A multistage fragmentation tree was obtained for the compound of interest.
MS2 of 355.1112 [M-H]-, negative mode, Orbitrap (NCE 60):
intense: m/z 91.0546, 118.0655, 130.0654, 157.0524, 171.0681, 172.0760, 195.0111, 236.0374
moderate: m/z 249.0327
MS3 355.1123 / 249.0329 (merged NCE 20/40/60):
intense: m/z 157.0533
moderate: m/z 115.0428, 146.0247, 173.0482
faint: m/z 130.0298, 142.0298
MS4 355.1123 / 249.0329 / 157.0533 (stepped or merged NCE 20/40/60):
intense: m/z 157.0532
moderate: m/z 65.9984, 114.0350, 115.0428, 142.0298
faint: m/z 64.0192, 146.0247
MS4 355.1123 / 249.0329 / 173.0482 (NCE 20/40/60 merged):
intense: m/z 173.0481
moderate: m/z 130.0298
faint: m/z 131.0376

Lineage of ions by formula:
C19H19N2O3S-, minus C8H10 gives C11H9N2O3S-, minus CH2NO2S gives C10H7NO-
Q: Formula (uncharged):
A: C19H20N2O3S
Q: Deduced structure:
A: Cc1noc(C)c1-c1ccc(S(=O)(=O)NCCc2ccccc2)cc1
Q: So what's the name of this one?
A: 4-(3,5-DIMETHYL-1,2-OXAZOL-4-YL)-N-(2-PHENYLETHYL)BENZENE-1-SULFONAMIDE
